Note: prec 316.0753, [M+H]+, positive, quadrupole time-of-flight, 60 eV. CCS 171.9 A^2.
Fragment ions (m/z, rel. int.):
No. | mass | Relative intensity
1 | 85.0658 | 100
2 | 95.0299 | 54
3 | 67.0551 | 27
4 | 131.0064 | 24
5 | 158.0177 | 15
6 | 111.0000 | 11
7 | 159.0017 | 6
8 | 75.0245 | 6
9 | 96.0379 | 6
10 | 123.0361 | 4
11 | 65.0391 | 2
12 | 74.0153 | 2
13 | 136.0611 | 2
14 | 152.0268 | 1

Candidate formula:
C14H15ClFNO4
Identify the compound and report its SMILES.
O=C(NC(C(=O)O)c1ccc(Cl)c(F)c1)C1CCCCO1
